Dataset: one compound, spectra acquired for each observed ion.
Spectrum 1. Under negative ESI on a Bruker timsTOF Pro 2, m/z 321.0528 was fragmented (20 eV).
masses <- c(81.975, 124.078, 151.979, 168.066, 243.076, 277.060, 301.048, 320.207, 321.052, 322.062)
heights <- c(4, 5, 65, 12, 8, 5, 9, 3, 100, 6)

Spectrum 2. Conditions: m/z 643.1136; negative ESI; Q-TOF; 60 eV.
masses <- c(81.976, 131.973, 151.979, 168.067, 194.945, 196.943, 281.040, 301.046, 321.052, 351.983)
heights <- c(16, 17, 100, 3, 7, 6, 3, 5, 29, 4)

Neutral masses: 322.0601 from 321.0528 as [M-H]-; 322.0604 from 643.1136 as [2M-H]-.
FORMULA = C12H13F3N2O3S
FRAGMENTS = from the [M-H]- precursor, 301.048 C12H11F2N2O3S-, 277.060 C11H12F3N2OS-, 151.979 C4HF3NS-, 81.975 C3NS-
SMILES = CCC(NC(=O)C1CC1C(=O)O)c1nc(C(F)(F)F)cs1
